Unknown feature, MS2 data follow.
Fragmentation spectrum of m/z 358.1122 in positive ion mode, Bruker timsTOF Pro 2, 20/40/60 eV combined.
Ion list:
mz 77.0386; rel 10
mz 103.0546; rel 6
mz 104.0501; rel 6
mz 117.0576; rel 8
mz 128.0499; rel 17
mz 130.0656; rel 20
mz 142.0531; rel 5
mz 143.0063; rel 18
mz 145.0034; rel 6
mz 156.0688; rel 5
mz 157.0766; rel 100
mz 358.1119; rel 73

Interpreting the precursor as [M+H]+ gives M = 358.1122 - 1.0073, i.e. 357.1049 Da.
Taking C19H17ClFN3O from the 93 candidates at 10 ppm (+1.4 ppm error, RDBE 12).
Reading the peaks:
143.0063 C7H5ClF+, loss of C12H13N3O
128.0499 C9H6N+, loss of C10H12ClFN2O
77.0386 C6H5+, loss of C13H13ClFN3O; phenyl
Suggested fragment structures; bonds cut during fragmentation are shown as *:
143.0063 *Cc1c(F)cccc1Cl
77.0386 *c1ccccc1
Match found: C19H17ClFN3O / CN(Cc1cnn(-c2ccccc2)c1)C(=O)Cc1c(F)cccc1Cl
